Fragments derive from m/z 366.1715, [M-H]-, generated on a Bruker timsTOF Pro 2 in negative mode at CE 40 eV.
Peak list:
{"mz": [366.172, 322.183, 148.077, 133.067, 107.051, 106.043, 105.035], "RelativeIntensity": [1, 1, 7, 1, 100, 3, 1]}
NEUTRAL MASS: 367.1784
FORMULA: C22H25NO4
RDBE: 11
SMILES: Cc1ccc(OC2CCN(C(=O)CCc3ccc(C(=O)O)cc3)CC2)cc1
